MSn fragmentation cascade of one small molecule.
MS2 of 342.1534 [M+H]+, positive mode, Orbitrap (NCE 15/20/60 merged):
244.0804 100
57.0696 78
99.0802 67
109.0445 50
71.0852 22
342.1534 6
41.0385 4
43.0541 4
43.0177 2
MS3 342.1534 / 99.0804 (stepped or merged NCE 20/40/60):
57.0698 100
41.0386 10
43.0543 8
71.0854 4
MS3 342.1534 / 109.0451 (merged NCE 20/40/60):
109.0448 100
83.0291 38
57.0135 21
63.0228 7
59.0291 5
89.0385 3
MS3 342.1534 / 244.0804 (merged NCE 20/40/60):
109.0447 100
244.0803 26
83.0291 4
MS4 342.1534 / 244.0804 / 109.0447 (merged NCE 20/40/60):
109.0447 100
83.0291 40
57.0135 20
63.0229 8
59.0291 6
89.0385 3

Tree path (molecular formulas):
C17H25FNO3S+, minus C11H14FNO2S gives C6H11O+
C17H25FNO3S+, minus C10H19NO3S gives C7H6F+
C17H25FNO3S+, minus C6H10O gives C11H15FNO2S+, minus C4H9NO2S gives C7H6F+
Formula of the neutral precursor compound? C17H24FNO3S
Predicted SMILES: CC(C)(C)CC(=O)N(Cc1ccccc1F)C1CCS(=O)(=O)C1
